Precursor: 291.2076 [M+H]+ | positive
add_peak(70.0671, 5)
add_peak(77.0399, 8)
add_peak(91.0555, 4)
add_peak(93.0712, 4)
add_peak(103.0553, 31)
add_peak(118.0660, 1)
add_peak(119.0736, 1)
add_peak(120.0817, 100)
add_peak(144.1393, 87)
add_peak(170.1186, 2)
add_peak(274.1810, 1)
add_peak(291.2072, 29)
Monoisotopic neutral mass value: 290.1994. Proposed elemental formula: C17H26N2O2. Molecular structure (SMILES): CC(C)COC1CCN(C(=O)C(N)Cc2ccccc2)C1. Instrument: Bruker timsTOF Pro 2. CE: 20/40/60 eV combined. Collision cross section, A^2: 175.2.
